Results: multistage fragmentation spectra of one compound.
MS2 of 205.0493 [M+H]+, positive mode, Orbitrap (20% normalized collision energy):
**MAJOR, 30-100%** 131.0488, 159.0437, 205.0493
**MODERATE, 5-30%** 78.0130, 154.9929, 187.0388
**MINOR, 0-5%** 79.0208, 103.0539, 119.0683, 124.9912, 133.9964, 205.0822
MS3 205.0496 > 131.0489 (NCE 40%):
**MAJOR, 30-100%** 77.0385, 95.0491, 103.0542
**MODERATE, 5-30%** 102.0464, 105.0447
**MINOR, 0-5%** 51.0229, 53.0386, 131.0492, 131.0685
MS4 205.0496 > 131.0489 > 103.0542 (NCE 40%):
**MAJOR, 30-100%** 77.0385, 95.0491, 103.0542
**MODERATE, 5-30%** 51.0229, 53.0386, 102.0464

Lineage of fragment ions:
C11H9O4+ -(C2H2O3)-> C9H7O+ -(CO)-> C8H7+
Which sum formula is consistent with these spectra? C11H8O4. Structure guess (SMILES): Cc1c(C(=O)O)oc(=O)c2ccccc12.
